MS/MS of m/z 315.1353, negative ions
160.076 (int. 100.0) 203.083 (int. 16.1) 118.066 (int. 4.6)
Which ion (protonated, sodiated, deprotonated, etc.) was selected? [M-H]-
Provide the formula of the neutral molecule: C17H20N2O4
Any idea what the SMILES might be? CC(=O)N1CCc2cc(C(=O)N3CCC(C)(C(=O)O)C3)ccc21
Which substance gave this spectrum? 1-(1-acetyl-2,3-dihydro-1H-indole-5-carbonyl)-3-methylpyrrolidine-3-carboxylic acid
MS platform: Bruker timsTOF Pro 2
CE: 40 eV
CCS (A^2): 191.5
